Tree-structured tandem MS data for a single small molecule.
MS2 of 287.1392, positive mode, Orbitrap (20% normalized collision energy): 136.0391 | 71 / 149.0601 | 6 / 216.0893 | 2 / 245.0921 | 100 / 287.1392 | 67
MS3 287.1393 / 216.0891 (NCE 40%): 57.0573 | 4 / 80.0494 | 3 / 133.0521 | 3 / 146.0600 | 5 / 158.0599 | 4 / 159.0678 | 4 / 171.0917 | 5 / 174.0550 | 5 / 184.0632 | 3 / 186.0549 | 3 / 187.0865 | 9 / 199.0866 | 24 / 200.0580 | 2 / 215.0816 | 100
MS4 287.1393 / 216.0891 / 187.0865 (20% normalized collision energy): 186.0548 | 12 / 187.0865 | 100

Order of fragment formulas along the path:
C16H19N2O3+, minus C4H7O gives C12H12N2O2+, minus CHO gives C11H11N2O+
{"adduct": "[M+H]+", "formula": "C16H18N2O3", "smiles": "CC(C)Oc1ccccc1NC(=O)c1ccn(C)c(=O)c1"}
